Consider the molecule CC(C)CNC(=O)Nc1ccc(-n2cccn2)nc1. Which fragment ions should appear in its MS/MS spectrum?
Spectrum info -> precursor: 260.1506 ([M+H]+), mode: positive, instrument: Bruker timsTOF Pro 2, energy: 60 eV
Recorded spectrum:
66.0342 | 11 "C4H4N+"; 76.0185 | 36 "C5H2N+"; 78.0342 | 12 "C5H4N+"; 89.0387 | 23; 90.0466 | 15; 91.0295 | 76 "C5H3N2+"; 93.0450 | 29 "C5H5N2+"; 103.0418 | 12; 104.0497 | 15; 105.0467 | 13 "C6H5N2+"
107.0599 | 11; 116.0500 | 9; 117.0577 | 70; 119.0245 | 100 "C6H3N2O+"; 130.0530 | 19; 131.0606 | 11; 133.0401 | 28 "C7H5N2O+"; 134.0715 | 10 "C7H8N3+"; 158.0479 | 29; 160.0505 | 11
